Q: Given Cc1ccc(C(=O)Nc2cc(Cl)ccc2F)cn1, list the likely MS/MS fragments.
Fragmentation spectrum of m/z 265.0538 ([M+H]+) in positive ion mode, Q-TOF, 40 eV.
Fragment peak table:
78.0351(10)|92.0505(69)|93.0582(100)|94.0660(54)|110.0610(9)|116.9918(4)|120.0451(7)|128.9908(2)|144.0019(5)|145.0102(3)|156.0022(11)|161.0640(2)|185.0640(5)|211.0686(4)|212.0751(3)|218.0375(2)|229.0783(6)|245.0486(8)|247.0441(10)|265.0547(53)
CCS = 162.7
